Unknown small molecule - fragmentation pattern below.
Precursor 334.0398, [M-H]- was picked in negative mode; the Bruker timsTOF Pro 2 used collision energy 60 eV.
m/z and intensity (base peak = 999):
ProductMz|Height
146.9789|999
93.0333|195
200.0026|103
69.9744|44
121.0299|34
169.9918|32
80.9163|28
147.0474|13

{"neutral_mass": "335.0464", "precursor_ion": "C15H12NO6S-", "fragments": "200.0026 C7H6NO4S-, 146.9789 C7HNOS-, 93.0333 C6H5O-", "formula": "C15H13NO6S", "rdbe": "10", "groups": "carboxylic acid, sulfonamide, benzene ring", "smiles": "O=C(O)c1cccc(CNS(=O)(=O)c2ccc3c(c2)OCO3)c1", "name": "3-[(1,3-dioxaindane-5-sulfonamido)methyl]benzoic acid"}
